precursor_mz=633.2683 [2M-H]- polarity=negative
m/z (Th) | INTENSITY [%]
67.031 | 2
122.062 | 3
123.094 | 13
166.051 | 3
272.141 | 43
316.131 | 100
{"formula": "C16H19N3O4", "smiles": "COc1cc(NC(=O)c2cnn(C(C)(C)C)c2)ccc1C(=O)O", "instrument": "Bruker timsTOF Pro 2", "collision_energy": "stepped 20/40/60 eV", "ccs": "252.5"}
